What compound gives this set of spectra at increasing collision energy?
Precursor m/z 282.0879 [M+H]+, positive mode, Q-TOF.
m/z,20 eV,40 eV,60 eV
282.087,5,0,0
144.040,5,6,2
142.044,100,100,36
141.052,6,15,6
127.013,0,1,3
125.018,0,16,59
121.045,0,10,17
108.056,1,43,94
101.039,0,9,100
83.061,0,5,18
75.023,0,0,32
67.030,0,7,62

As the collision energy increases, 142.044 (C5H8N3S+) gives way to 101.039 (C8H5+) as the dominant ion.
- Peak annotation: 142.044 C5H8N3S+, 141.052 C8H7F2+, 125.018 C5H5N2S+, 121.045 C8H6F+, 108.056 C5H6N3+, 101.039 C8H5+, 75.023 C6H3+
- What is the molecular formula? C13H13F2N3S
- Structure, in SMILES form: Cc1cc(N)nc(SC(C)c2c(F)cccc2F)n1
- Compound: 2-{[1-(2,6-difluorophenyl)ethyl]sulfanyl}-6-methylpyrimidin-4-amine
